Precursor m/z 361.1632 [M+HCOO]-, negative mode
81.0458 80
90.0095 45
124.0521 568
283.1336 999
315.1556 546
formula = C15H20N6O2
fragments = 315.1556 C15H19N6O2-; 283.1336 C14H15N6O-; 124.0521 C5H6N3O-; 90.0095 C4N3-; 81.0458 C4H5N2-
smiles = COC1CC(CNC(=O)c2cnn(C)c2)N(c2ccncn2)C1
instrument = Bruker timsTOF Pro 2
collision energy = stepped 20/40/60 eV
ccs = 186.9
